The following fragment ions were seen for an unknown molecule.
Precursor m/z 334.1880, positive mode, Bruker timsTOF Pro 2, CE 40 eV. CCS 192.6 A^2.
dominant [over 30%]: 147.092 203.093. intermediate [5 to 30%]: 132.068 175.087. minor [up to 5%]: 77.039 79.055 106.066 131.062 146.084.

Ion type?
[M+H]+
Proposed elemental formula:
C16H23N5O3
Structure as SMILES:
COC1CCOCC1NC(=O)c1cc(-c2c(C)nn(C)c2C)n[nH]1
